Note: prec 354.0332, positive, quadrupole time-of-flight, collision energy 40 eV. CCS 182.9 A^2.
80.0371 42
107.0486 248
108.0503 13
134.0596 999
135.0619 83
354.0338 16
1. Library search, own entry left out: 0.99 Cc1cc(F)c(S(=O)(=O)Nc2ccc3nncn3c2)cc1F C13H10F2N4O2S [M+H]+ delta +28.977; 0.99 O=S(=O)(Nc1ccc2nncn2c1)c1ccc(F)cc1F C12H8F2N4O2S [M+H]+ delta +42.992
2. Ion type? [M+H]+
3. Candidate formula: C12H11N5O4S2
4. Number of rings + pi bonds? 10
5. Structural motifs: sulfonamide, benzene ring, pyridine
6. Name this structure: N1-{[1,2,4]triazolo[4,3-a]pyridin-6-yl}benzene-1,4-disulfonamide
7. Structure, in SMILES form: NS(=O)(=O)c1ccc(S(=O)(=O)Nc2ccc3nncn3c2)cc1
